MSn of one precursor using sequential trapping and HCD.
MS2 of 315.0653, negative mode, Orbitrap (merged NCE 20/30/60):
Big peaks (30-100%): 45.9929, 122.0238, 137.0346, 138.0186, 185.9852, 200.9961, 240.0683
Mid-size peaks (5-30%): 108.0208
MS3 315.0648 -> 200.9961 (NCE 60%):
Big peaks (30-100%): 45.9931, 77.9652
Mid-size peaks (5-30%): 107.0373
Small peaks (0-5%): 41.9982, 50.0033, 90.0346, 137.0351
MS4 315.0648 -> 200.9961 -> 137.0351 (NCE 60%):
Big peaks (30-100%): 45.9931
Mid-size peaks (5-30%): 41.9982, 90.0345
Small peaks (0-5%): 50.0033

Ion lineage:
C12H15N2O6S- -(C6H10O2)-> C6H5N2O4S-
{"adduct": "[M-H]-", "formula": "C12H16N2O6S", "smiles": "CC(C)CC(NS(=O)(=O)c1ccccc1[N+](=O)[O-])C(=O)O"}
